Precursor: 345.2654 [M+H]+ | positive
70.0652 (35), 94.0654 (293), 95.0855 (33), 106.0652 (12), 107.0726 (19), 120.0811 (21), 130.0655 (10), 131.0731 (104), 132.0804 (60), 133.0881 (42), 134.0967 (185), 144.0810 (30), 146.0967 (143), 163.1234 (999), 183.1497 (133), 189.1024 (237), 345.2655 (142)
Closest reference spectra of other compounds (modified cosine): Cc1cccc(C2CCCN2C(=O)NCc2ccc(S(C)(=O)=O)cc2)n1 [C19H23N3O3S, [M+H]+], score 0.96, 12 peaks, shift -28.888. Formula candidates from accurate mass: C20H32N4O (+1.5 ppm), C10H30F2N10O (+2.6 ppm), C20H40S2 (+2.8 ppm), C19H36O5 (+5.4 ppm), C17H36N4OS (-8.3 ppm); 11 CHNOPSFCl formulas within 10 ppm. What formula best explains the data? C20H32N4O. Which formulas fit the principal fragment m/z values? 189.1024 C11H13N2O+, 163.1234 C10H15N2+, 94.0654 C6H8N+. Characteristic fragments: 70.0652 = pyrrolinium (proline/pyrrolidine immonium). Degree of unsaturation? 7. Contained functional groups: tertiary amine, urea, pyridine, pyrrolidine. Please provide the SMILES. Cc1cccc(C2CCCN2C(=O)NC2CCC(CN(C)C)CC2)n1. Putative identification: N-{4-[(dimethylamino)methyl]cyclohexyl}-2-(6-methylpyridin-2-yl)pyrrolidine-1-carboxamide. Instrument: Bruker timsTOF Pro 2. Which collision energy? stepped 20/40/60 eV. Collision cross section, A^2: 195.9.
